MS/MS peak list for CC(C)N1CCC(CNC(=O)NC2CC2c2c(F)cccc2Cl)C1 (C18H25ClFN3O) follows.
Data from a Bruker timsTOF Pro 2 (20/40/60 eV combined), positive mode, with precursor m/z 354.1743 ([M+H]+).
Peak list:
STRONG [> 30 %]: 354.1752 [C18H26ClFN3O+] 169.1340 [C9H17N2O+] 127.0872 [C6H11N2O+] | MEDIUM [5–30 %]: 143.1548 [C8H19N2+] 82.0659 [C5H8N+] 84.0814 [C5H10N+] 126.1282 [C8H16N+] 134.0530 [C9H7F+]
